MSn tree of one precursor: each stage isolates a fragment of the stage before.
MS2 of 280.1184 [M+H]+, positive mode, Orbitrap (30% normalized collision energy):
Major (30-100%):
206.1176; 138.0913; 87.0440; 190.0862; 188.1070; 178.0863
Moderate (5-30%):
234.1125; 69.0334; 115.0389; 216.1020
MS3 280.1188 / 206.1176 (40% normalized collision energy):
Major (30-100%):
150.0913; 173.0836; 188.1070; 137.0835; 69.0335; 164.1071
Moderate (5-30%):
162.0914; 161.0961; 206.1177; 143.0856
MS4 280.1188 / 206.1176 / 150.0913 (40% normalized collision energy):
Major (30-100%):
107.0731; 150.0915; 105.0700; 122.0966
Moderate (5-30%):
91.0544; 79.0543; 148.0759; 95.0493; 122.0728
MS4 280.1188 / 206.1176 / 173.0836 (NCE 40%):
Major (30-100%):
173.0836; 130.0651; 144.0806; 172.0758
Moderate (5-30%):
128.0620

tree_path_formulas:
C14H18NO5+, minus C2H2O3 gives C12H16NO2+, minus C3H4O gives C9H12NO+
C14H18NO5+, minus C2H2O3 gives C12H16NO2+, minus CH5O gives C11H11NO+
formula	C14H17NO5
smiles	Cc1ccc(NC(=O)C2CCC(C(=O)O)O2)c(C)c1O
